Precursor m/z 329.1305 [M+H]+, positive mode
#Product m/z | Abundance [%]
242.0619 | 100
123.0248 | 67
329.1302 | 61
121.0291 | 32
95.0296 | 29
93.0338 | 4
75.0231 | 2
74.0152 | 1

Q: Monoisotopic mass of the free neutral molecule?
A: 328.1223
Q: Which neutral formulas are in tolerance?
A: C18H17FN2O3 (+2.8 ppm), C18H20N2O2S (-4.0 ppm), C13H23F3N2S2 (-6.9 ppm), C15H21FN2O3S (-7.5 ppm); 61 CHNOPSFCl formulas within 10 ppm
Q: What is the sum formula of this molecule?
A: C18H17FN2O3
Q: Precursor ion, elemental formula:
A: C18H18FN2O3+
Q: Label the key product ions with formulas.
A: 242.0619 C14H9FNO2+; 123.0248 C7H4FO+; 95.0296 C6H4F+
Q: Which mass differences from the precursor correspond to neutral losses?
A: C4H9NO (morpholine) to 242.0619
Q: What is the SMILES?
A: O=C(Nc1ccc(C(=O)N2CCOCC2)cc1)c1cccc(F)c1
Q: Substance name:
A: 3-fluoro-N-[4-(morpholine-4-carbonyl)phenyl]benzamide
Q: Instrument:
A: Bruker timsTOF Pro 2
Q: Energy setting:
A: stepped 20/40/60 eV
Q: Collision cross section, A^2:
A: 184.5
